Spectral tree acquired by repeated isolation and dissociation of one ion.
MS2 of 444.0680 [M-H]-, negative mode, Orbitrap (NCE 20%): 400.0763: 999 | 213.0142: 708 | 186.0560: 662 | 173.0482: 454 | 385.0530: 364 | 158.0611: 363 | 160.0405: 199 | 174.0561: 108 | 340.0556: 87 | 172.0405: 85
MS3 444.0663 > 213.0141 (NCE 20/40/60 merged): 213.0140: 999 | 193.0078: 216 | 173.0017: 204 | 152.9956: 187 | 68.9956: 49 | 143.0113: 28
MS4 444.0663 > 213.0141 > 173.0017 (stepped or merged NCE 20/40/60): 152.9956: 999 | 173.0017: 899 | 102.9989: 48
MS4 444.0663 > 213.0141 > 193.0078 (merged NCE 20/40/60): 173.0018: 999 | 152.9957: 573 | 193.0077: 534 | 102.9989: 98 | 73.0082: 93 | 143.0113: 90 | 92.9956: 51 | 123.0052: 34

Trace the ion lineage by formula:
C20H12F6NO4- -(C12H9NO4)-> C8H3F6- -(F2H2)-> C8HF4-
C20H12F6NO4- -(C12H9NO4)-> C8H3F6- -(FH)-> C8H2F5-
1. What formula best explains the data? C20H13F6NO4
2. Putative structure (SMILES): COc1cc(C=C(C#N)C(=O)O)ccc1OCc1ccc(C(F)(F)F)cc1C(F)(F)F
3. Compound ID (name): PROTAC ERRalpha ligand 2
